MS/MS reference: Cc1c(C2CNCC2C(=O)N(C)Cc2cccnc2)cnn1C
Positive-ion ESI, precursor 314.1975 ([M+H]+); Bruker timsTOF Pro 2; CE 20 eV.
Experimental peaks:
• 109.077   0.127 C6H9N2+
• 123.092   0.247 C7H11N2+
• 135.092   0.026 C8H11N2+
• 150.103   0.086 C8H12N3+
• 163.087   0.036 C9H11N2O+
• 192.113   0.275 C10H14N3O+
• 285.171   0.303 C16H21N4O+
• 314.198   1.000 C17H24N5O+
Ion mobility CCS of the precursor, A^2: 176.2
